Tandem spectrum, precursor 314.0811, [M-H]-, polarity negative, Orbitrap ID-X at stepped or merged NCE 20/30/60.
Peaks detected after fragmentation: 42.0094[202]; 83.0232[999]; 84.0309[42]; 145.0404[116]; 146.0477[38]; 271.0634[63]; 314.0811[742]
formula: C15H14ClN5O
smiles: Clc1ccc(COc2ccc(CNc3nn[nH]n3)cc2)cc1
